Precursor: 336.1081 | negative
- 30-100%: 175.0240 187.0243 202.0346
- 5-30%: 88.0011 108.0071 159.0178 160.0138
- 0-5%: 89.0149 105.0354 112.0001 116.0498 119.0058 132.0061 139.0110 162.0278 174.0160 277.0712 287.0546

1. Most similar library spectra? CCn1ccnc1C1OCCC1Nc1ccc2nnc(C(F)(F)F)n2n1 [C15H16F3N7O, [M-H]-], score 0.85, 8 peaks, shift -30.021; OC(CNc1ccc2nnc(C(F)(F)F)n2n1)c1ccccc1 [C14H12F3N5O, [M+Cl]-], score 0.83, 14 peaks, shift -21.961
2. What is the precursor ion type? [M-H]-
3. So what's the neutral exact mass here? 337.1150
4. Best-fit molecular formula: C15H14F3N5O
5. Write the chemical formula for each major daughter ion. 277.0712 C13H8F3N4-; 202.0346 C6H3F3N5-; 187.0243 C6H2F3N4-
6. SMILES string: COCc1ccccc1CNc1ccc2nnc(C(F)(F)F)n2n1
7. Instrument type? Bruker timsTOF Pro 2
8. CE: 40 eV
9. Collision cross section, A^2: 173.0
